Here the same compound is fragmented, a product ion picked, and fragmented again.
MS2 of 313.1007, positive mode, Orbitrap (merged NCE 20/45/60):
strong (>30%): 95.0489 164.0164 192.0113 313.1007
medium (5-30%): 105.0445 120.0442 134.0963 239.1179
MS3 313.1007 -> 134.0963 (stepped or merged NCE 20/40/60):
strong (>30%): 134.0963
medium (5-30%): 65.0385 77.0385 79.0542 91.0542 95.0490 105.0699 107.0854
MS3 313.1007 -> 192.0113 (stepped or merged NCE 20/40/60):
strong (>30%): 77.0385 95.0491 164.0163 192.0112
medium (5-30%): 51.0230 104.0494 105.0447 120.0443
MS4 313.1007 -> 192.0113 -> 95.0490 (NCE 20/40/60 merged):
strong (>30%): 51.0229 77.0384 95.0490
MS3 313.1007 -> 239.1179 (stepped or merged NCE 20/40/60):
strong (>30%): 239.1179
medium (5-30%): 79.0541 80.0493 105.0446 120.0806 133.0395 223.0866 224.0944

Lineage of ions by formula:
C17H17N2O2S+ -(C8H5NO2S)-> C9H12N+
C17H17N2O2S+ -(C8H11N)-> C9H6NO2S+
ADDUCT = [M+H]+
FORMULA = C17H16N2O2S
SMILES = Cc1cc(C)cc(NC(=O)CSc2nc3ccccc3o2)c1
NAME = 2-(1,3-benzoxazol-2-ylsulfanyl)-N-(3,5-dimethylphenyl)acetamide
